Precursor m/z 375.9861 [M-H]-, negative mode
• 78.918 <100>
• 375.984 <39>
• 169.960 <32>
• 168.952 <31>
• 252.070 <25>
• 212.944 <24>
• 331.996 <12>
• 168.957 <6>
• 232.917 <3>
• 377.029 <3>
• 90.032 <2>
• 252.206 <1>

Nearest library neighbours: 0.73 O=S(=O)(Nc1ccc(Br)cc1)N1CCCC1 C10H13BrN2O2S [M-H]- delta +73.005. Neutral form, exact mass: 376.9933. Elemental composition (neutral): C13H16BrNO5S. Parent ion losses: CO2 (carbon dioxide) to 331.996. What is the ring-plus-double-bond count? 6. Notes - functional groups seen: carboxylic acid, aniline nitrogen, sulfonamide, benzene ring, aryl bromide. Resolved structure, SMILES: O=C(O)c1cc(Br)cc(NS(=O)(=O)CC2CCCCO2)c1. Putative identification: 3-bromo-5-[(oxan-2-yl)methanesulfonamido]benzoic acid. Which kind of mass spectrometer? Bruker timsTOF Pro 2. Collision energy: 40 eV. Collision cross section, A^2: 264.7.
